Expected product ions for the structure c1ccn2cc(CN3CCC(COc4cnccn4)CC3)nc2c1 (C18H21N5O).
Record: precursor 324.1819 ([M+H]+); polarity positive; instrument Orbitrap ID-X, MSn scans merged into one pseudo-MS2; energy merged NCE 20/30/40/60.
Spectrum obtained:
51.0229 30
78.0337 38
96.0443 30
105.0446 76
131.0602 100
228.1496 47
324.1804 9
